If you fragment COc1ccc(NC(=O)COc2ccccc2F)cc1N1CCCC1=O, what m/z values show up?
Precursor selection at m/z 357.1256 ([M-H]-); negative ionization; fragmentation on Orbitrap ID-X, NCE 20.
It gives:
mzs = [111.025,294.101,299.120,309.124,337.119,357.125];
intensities = [0.31,0.36,0.13,1.00,0.14,0.17];
